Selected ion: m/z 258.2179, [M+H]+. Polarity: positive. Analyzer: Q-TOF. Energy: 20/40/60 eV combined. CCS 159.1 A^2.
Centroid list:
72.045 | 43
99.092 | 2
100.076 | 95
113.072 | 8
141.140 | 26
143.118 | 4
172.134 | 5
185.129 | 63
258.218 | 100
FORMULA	C13H27N3O2
GROUPS	alcohol, tertiary amine, urea, piperazine
SMILES	C(C)N(CC)C(=O)N1CCN(C(CC)CO)CC1
